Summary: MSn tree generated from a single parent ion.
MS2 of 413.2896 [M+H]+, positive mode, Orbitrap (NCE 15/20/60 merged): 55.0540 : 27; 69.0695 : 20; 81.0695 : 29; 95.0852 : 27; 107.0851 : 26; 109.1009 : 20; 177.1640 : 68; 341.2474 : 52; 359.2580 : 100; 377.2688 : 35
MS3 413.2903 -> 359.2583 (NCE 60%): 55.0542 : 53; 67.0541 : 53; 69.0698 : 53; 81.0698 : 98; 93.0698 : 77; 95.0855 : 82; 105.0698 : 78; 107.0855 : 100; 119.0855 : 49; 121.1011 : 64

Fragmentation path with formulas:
C23H41O6+ -(H6O3)-> C23H35O3+
1. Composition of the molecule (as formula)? C23H40O6
2. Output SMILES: O=C(O)C(C)CC(=CC(C)=CC(C)CC(CO)CC(C)CC(C)C(C)O)C(=O)O
